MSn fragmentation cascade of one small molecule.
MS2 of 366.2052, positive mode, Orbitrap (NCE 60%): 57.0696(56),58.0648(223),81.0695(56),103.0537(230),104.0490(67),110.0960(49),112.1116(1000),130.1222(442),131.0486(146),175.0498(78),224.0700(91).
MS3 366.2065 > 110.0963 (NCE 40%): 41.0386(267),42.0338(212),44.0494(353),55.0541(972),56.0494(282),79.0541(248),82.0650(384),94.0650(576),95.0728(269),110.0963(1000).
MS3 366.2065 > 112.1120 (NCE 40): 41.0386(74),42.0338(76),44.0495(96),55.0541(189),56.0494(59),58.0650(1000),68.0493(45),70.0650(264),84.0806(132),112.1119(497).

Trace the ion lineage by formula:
C23H28NO3+ -(C16H16O3)-> C7H12N+
C23H28NO3+ -(C16H14O3)-> C7H14N+
adduct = [M+H]+
formula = C23H27NO3
smiles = CN1CCCCC1COC(=O)C1(O)c2ccccc2CCc2ccccc21
